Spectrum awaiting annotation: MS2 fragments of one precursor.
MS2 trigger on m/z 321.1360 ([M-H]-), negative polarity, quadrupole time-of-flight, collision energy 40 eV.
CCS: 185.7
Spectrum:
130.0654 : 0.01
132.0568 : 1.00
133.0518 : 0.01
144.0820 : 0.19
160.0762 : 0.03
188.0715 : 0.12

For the [M-H]- case the neutral comes to 321.1360 + 1.0073 = 322.1433 Da.
Of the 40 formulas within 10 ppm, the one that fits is C18H18N4O2 (+0.9 ppm, RDBE 12).
The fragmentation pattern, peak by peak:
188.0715 C11H10NO2-, loss of C7H7N3
144.0820 C10H10N-, loss of C8H7N3O2
132.0568 C7H6N3-, loss of C11H11NO2
Which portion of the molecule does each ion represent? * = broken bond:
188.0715 *C(=O)CNC(=O)c1ccc(C)c(C)c1
132.0568 *Nc1nc2ccccc2[nH]1
Everything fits N-(1H-1,3-benzodiazol-2-yl)-2-[(3,4-dimethylphenyl)formamido]acetamide, C18H18N4O2, SMILES Cc1ccc(C(=O)NCC(=O)Nc2nc3ccccc3[nH]2)cc1C.
